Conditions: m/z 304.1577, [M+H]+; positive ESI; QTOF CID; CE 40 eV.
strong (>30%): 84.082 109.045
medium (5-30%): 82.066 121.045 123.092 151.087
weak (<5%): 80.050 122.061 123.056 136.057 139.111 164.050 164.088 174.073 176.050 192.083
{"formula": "C15H18FN5O", "smiles": "O=C(NCc1ccccc1F)c1cn(C2CCNCC2)nn1", "name": "N-[(2-fluorophenyl)methyl]-1-(piperidin-4-yl)-1H-1,2,3-triazole-4-carboxamide"}
